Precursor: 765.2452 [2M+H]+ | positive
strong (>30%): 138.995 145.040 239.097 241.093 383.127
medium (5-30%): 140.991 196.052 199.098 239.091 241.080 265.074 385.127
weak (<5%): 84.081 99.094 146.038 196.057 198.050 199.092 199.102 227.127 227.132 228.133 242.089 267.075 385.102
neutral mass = 382.1197
formula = C20H19ClN4O2
fragments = 383.127 C20H20ClN4O2+; 145.040 C8H5N2O+; 138.995 C7H4ClO+
smiles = O=C(c1cccc(Cl)c1)N1CCCN(C(=O)c2n[nH]c3ccccc23)CC1
instrument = Bruker timsTOF Pro 2
collision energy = 60 eV
ccs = 257.5
